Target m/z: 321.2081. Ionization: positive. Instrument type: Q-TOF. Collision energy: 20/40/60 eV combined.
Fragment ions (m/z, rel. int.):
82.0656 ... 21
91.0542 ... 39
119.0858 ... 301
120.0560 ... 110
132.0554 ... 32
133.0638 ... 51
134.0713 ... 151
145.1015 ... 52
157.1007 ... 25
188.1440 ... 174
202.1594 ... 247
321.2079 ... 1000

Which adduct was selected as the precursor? [M+H]+. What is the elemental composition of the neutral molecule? C20H24N4. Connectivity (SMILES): Cc1cccc(C2CCCCN2Cc2cnc3ncccn23)c1C.
